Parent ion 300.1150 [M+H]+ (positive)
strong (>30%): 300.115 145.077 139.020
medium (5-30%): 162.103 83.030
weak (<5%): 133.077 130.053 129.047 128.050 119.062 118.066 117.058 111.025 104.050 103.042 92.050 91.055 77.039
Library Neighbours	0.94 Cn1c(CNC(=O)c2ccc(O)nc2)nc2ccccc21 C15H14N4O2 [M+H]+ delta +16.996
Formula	C16H14FN3O2
Groups	amide; phenol; benzene ring; imidazole; aryl fluoride
Smiles	Cn1c(CNC(=O)c2ccc(O)cc2F)nc2ccccc21
Instrument	Bruker timsTOF Pro 2
Collision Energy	stepped 20/40/60 eV
Ccs	169.5
